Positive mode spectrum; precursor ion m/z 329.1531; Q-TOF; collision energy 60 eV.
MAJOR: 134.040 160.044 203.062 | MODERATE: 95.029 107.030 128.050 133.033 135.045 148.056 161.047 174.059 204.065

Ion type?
[M+H]+
Candidate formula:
C16H17FN6O
Which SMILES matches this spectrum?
Cc1cc(C(=O)N(C)Cc2nncn2C)nn1-c1ccc(F)cc1
